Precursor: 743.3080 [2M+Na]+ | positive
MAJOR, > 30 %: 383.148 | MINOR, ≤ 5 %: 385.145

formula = C21H20N4O2
precursor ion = C42H40N8NaO4+
instrument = Bruker timsTOF Pro 2
collision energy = 40 eV
ccs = 258.9
